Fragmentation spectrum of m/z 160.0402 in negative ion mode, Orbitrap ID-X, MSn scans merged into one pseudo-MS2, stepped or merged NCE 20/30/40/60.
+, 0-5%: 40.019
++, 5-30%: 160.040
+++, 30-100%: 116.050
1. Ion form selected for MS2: [M-H]-
2. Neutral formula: C9H7NO2
3. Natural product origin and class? Alkaloids; Tryptophan alkaloids
4. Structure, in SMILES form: O=C(O)c1c[nH]c2ccccc12
5. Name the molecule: Indole-3-carboxylic acid
6. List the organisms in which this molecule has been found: Streptomyces mutabilis, Taraxacum mongolicum, Taraxacum formosanum, among others
